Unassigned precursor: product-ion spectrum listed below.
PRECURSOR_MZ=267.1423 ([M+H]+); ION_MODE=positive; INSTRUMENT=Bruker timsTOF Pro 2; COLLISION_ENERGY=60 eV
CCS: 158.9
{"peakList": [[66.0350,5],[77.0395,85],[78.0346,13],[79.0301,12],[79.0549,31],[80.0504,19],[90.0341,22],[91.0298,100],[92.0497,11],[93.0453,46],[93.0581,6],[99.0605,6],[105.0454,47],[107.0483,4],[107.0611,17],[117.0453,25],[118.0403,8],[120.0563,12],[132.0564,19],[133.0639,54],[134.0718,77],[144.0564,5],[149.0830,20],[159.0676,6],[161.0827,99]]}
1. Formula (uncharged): C13H16F2N4
2. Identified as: 3-{[(2,2-difluorocyclopentyl)methyl]amino}-5,6-dimethylpyridazine-4-carbonitrile
3. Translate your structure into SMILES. Cc1nnc(NCC2CCCC2(F)F)c(C#N)c1C
